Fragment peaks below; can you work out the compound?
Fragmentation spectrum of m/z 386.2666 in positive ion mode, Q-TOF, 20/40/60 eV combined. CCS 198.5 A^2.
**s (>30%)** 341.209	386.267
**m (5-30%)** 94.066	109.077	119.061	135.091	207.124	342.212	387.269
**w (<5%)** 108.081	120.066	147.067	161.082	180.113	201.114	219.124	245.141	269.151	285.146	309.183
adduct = [M+H]+
neutral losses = C2H7N (dimethylamine or ethylamine) to 341.209
formula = C20H31N7O
rdbe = 9
groups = methoxy; tertiary amine; pyrrolidine; pyrazole; pyrimidine
smiles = COC1CC(CN(C)C)N(c2cc(N3CCCc4c(cnn4C)C3)ncn2)C1
